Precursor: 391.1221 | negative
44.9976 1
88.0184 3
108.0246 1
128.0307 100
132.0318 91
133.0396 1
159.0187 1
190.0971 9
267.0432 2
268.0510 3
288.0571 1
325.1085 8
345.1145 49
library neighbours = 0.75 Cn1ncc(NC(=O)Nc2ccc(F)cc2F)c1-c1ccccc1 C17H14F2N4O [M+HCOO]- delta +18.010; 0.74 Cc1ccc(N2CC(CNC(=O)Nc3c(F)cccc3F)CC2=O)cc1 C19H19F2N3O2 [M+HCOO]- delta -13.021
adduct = [M+HCOO]-
neutral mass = 346.1241
formula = C17H16F2N4O2
smiles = CN(C)Cc1noc2ccc(NC(=O)Nc3c(F)cccc3F)cc12
instrument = Orbitrap ID-X
collision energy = merged NCE 15/20/60
